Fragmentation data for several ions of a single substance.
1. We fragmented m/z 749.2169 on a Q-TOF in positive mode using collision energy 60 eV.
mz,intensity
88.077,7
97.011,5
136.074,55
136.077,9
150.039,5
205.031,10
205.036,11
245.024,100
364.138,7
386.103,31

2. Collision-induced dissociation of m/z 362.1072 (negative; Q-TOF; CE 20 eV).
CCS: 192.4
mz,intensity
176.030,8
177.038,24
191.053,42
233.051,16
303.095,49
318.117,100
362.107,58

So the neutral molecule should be 363.1138 from 749.2169 as [2M+Na]+; 363.1145 from 362.1072 as [M-H]-.
Formula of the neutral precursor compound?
C18H21NO5S
Top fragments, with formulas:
from the [M-H]- precursor, 318.117 C17H20NO3S-; 303.095 C16H17NO3S-; 177.038 C10H9OS-; 176.030 C10H8OS-
Which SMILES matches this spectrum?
c1(OC)ccc2sc(C(=O)N(CC(=O)O)C3CCOCC3)c(C)c2c1
Identified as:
2-[1-(5-methoxy-3-methyl-1-benzothiophen-2-yl)-N-(oxan-4-yl)formamido]acetic acid
